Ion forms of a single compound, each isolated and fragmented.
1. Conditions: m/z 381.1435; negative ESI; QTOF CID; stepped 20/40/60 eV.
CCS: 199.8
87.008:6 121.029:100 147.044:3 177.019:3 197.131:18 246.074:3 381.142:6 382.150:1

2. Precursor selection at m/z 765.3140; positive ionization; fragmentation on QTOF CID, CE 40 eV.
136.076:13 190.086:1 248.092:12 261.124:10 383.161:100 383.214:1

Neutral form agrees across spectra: 382.1508 from 381.1435 as [M-H]-; 382.1534 from 765.3140 as [2M+H]+.
1. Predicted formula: C21H22N2O5
2. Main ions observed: from the [M-H]- precursor, 121.029 C7H5O2-
3. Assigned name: 4-(8-hydroxy-2,3,4,5-tetrahydro-1,4-benzoxazepine-4-carbonyl)-1-(2-methoxyphenyl)pyrrolidin-2-one
4. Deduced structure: COc1ccccc1N1CC(C(=O)N2CCOc3cc(O)ccc3C2)CC1=O
